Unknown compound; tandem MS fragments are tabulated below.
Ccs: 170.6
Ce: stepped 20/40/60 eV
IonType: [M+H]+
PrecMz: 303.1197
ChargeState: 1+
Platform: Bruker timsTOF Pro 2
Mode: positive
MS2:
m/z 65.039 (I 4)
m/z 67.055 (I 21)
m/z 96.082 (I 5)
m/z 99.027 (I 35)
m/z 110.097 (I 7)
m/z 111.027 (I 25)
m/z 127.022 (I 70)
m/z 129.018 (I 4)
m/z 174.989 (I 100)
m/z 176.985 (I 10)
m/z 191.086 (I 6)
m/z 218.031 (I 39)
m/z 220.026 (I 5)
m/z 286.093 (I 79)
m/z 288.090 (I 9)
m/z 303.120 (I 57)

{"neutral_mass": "302.1123", "formula": "C13H22N2O2S2", "rdbe": "4", "groups": "primary amine; sulfonamide; piperidine; thiophene", "smiles": "Cc1cc(S(=O)(=O)N2CCCC(C(C)N)C2)sc1C"}
